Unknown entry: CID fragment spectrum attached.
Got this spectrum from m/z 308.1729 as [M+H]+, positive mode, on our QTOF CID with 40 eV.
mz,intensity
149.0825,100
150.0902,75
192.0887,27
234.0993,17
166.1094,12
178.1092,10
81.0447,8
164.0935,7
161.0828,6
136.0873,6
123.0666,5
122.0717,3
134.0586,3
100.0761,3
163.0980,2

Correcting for [M+H]+, the parent compound comes out at 308.1729 - 1.0073 = 307.1656 Da.
The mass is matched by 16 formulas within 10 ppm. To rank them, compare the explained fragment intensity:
C14H21N5O3 +3.9 ppm, 100%
C12H18FN9 -4.2 ppm, 94%
C14H24ClF2N3 +9.6 ppm, 87%
C19H21N3O -9.2 ppm, 84%
C12H26N3O4P -1.5 ppm, 69%
Unlike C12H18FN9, C14H21N5O3 can explain m/z 234.0993, namely as C10H12N5O2+.
We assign C14H21N5O3, which fits the MS/MS peaks best (+3.9 ppm; RDBE = 7).
Candidate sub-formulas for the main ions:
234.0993 C10H12N5O2+, loss of C4H10O
192.0887 C8H10N5O+, loss of C6H12O2
178.1092 C8H12N5+, loss of C6H10O3
166.1094 C7H12N5+, loss of C7H10O3
164.0935 C7H10N5+, loss of C7H12O3
149.0825 C7H9N4+, loss of C7H13NO3
123.0666 C5H7N4+, loss of C9H15NO3
Putative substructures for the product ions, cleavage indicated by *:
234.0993 *C(=O)C(*)C(=O)Nc1n[nH]c2c1c(CC)nn2C
192.0887 *C(=O)Nc1n[nH]c2c1c(CC)nn2C
166.1094 *Nc1n[nH]c2c1c(CC)nn2C
164.0935 *Nc1n[nH]c2c1c(CC)nn2C
The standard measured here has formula C14H21N5O3 and structure n1[nH]c2c(c(CC)nn2C)c1NC(=O)C(C(=O)O)C(C)(C)C.
